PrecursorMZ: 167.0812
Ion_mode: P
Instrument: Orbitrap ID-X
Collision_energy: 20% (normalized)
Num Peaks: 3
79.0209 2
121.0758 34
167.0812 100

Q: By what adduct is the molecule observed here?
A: [M+H]+
Q: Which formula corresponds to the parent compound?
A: C8H10N2O2
Q: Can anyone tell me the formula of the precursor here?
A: C8H11N2O2+
Q: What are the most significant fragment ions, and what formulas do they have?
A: 121.0758 C7H9N2+
Q: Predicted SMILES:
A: O=C(O)C1CCCc2[nH]ncc21
